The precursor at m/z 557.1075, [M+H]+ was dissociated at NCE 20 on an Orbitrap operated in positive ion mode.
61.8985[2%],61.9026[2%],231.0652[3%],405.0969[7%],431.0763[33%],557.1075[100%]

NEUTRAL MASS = 556.1006
FORMULA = C30H20O11
PRECURSOR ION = C30H21O11+
FRAGMENTS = 431.0763 C24H15O8+, 405.0969 C23H17O7+
CLASS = Flavonoids / Biflavonoids and polyflavonoids
NAME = 3'-Hydroxy-Volkensiflavon
SMILES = O=C1c2c(O)cc(O)cc2OC(c2ccc(O)c(O)c2)C1c1c(O)cc(O)c2c(=O)cc(-c3ccc(O)cc3)oc12
REPORTED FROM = Garcinia nervosa
